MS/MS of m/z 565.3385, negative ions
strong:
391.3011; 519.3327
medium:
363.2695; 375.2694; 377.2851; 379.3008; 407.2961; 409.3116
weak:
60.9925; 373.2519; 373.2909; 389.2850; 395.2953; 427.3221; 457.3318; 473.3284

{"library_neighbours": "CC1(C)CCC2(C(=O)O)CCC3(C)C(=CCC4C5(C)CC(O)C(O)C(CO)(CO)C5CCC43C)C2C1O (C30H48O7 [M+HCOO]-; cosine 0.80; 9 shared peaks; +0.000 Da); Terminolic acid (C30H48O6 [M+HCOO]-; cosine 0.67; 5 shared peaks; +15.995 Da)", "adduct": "[M+HCOO]-", "formula": "C30H48O7", "fragments": "519.3327 C30H47O7-; 409.3116 C28H41O2-; 407.2961 C28H39O2-; 379.3008 C27H39O-; 377.2851 C27H37O-; 363.2695 C26H35O-", "np_class": "Terpenoids; Triterpenoids; Oleanane triterpenoids", "smiles": "C1C(O)C(O)C(CO)(CO)C2CCC3(C)C(CC=C4C5CC(C)(C)CCC5(C(=O)O)C(O)CC43C)C12C", "name": "Platicodigenin", "reported_from": "Platycodon grandiflorus", "instrument": "Orbitrap ID-X", "collision_energy": "NCE 15/20/60 merged"}
